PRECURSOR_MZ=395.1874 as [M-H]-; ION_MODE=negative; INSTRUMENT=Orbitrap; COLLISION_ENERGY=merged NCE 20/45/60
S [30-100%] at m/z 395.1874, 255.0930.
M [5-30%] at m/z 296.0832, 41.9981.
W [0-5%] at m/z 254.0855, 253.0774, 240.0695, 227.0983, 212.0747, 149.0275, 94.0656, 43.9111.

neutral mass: 396.1962
fragments: 227.0983 C14H12FN2-, 94.0656 C6H8N-, 41.9981 CNO-
formula: C22H25FN4O2
smiles: Cc1[nH]c(C=C2C(=O)Nc3ccc(F)cc32)c(C)c1C(=O)NCCN1CCCC1
name: Toceranib
